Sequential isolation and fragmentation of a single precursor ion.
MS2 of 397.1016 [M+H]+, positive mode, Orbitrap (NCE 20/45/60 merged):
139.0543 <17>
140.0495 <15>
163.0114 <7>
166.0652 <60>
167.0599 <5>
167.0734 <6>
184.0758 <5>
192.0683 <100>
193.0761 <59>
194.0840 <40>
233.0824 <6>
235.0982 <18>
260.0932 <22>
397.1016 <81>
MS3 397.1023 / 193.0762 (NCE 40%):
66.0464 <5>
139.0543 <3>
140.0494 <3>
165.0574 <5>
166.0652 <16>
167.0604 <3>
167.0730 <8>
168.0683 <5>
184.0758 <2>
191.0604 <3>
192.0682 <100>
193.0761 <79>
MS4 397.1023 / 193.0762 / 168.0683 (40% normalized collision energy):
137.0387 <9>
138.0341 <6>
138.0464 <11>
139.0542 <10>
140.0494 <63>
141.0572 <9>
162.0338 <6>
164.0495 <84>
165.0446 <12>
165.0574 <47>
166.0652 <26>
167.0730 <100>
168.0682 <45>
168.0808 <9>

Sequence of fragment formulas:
C19H12F3N6O+, minus C6H3F3N4O gives C13H9N2+, minus C2H gives C11H8N2+
{"formula": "C19H11F3N6O", "smiles": "FC(F)(F)c1cc(Oc2ccc(-n3ncc4ccccc43)cc2)n2ncnc2n1"}
